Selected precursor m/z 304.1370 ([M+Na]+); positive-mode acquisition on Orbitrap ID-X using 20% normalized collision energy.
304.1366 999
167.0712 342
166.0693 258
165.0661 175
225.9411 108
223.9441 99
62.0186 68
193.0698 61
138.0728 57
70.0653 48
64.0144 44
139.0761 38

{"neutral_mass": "281.1488", "candidate_formulas": "C7H20ClN9O (-0.6 ppm), C11H23NO7 (+1.2 ppm), C12H22ClF2N3 (+2.7 ppm), C10H21F2N5S (-2.8 ppm), C12H19N5O3 (-3.6 ppm); 6 CHNOPSFCl formulas within 5 ppm", "formula": "C12H19N5O3", "smiles": "C1(C(=O)O)CCCCN1C(=O)c1nnn(C(C)(C)C)n1"}
